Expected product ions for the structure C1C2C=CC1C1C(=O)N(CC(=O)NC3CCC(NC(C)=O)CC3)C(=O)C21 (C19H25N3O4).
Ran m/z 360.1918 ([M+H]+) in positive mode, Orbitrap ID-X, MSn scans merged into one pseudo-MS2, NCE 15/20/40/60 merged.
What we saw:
43.018=6%
56.049=6%
60.044=74%
79.054=15%
81.070=83%
98.096=28%
110.023=47%
140.107=100%
155.045=5%
235.108=17%
294.145=75%
360.191=58%
